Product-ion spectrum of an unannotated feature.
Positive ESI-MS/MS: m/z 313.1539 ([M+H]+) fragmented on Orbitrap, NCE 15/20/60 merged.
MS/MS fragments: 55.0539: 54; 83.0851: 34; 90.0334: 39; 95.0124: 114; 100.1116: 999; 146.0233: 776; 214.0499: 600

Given [M+H]+, one obtains M = 313.1539 - 1.0073 = 312.1466 Da.
At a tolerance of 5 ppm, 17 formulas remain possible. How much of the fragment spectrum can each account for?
C13H21ClN6O +0.3 ppm, 77%
C12H21N6O2P +0.8 ppm, 77%
C18H20N2O3 -2.5 ppm, 100%
C11H17FN8O2 +2.5 ppm, 77%
C11H20N8OS -4.7 ppm, 96%
Note: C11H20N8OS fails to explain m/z 95.0124, but C18H20N2O3 accounts for it as C5H3O2+.
The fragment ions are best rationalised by C18H20N2O3 (delta -2.5 ppm, RDBE 10).
MS2 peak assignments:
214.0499 C12H8NO3+, loss of C6H13N
146.0233 C8H4NO2+, loss of C10H17NO
100.1116 C6H14N+, loss of C12H7NO3
95.0124 C5H3O2+, loss of C13H18N2O
55.0539 C4H7+, loss of C14H14N2O3
Identified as CC1CCCN(C(=O)c2ccccc2NC(=O)c2ccco2)C1 (molecular formula C18H20N2O3).
